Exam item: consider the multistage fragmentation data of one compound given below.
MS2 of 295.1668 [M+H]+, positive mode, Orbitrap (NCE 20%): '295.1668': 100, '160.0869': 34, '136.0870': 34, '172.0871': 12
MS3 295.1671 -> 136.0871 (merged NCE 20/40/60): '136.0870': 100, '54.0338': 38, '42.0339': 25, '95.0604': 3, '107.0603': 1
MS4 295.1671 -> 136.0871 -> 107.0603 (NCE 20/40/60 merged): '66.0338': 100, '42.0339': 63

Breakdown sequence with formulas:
C16H19N6+ -(C9H9N3)-> C7H10N3+ -(CH3N)-> C6H7N2+
{"formula": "C16H18N6", "smiles": "Cc1cc(NCc2nnc(-c3ccccc3)n2C)nc(C)n1"}
